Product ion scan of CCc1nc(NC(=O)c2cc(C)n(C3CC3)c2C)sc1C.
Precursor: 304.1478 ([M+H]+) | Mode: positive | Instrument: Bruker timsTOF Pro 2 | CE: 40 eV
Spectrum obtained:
over 30%: 162.0926 [C10H12NO+]
5 to 30%: 121.0533 [C7H7NO+] / 120.0455 [C7H6NO+]
up to 5%: 134.0976 [C9H12N+] / 93.0704 / 91.0551 [C7H7+] / 77.0392 [C6H5+]
Collision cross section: 177.1
